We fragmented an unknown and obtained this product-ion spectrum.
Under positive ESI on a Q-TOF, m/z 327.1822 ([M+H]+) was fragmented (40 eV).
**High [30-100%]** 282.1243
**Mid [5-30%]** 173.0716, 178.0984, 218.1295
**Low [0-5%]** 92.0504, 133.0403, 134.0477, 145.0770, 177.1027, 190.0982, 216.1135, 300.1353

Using [M+H]+, the arithmetic 327.1822 - 1.0073 gives 326.1749 Da for M.
Taking C18H22N4O2 from the 33 candidates at 10 ppm (+2.0 ppm error, RDBE 10).
Diagnostic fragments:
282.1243 C16H16N3O2+, loss of dimethylamine or ethylamine (C2H7N)
218.1295 C12H16N3O+, loss of C6H7NO
178.0984 C9H12N3O+, loss of C9H11NO
173.0716 C10H9N2O+, loss of C8H14N2O
The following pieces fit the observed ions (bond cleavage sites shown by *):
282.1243 *C(=O)c1ccc(N2CCC(OCc3ccncc3)C2)nc1
218.1295 *C1CCN(c2ccc(C(=O)NCC)cn2)C1
173.0716 *C(=O)c1ccc(N2CCC(*)C2)nc1
Identified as CCNC(=O)c1ccc(N2CCC(OCc3ccncc3)C2)nc1 (molecular formula C18H22N4O2).
Can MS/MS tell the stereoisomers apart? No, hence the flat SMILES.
